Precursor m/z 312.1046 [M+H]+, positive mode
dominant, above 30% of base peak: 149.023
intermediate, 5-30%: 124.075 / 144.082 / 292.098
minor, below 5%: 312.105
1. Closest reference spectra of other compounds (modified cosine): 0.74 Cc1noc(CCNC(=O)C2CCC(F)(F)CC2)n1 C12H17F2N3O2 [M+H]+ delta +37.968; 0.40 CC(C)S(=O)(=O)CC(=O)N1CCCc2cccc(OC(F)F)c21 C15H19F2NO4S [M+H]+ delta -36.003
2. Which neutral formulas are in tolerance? C15H15F2NO4 (+1.3 ppm), C16H11F2N5 (-3.0 ppm), C18H14FNO3 (+5.0 ppm); 22 CHNOPSFCl formulas within 5 ppm
3. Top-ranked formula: C15H15F2NO4
4. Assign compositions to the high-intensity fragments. 292.098 C15H15FNO4+, 149.023 C8H5O3+, 144.082 C7H11FNO+, 124.075 C7H10NO+
5. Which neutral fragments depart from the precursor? FH (hydrogen fluoride) to 292.098
6. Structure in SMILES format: O=C(O)c1cccc(C(=O)NCC23OCCCC2C3(F)F)c1
7. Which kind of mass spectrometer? Orbitrap ID-X
8. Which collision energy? 20% (normalized)
